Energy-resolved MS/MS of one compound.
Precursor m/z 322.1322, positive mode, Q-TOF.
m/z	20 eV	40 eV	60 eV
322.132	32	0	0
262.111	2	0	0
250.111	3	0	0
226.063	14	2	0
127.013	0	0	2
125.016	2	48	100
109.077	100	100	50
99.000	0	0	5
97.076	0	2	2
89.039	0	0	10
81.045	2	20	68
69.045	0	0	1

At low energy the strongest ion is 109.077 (C6H9N2+), but at high energy 125.016 (C7H6Cl+) outgrows it.
{"adduct": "[M+H]+", "formula": "C16H20ClN3O2", "smiles": "c1cnc(CN(CCC(=O)O)Cc2ccccc2Cl)n1CC", "name": "3-{[(2-chlorophenyl)methyl][(1-ethyl-1H-imidazol-2-yl)methyl]amino}propanoic acid"}
